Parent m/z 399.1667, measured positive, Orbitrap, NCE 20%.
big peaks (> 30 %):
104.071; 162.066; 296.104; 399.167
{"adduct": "[M+H]+", "fragments": "296.104 C16H14N3O3+; 162.066 C8H8N3O+; 104.071 C4H10NO2+", "formula": "C20H22N4O5", "rdbe": "12", "groups": "ester, amide, guanidine, benzene ring", "smiles": "CN(C)C(=O)COC(=O)Cc1ccc(OC(=O)c2ccc(N=C(N)N)cc2)cc1", "name": "Camostat Mesilate"}
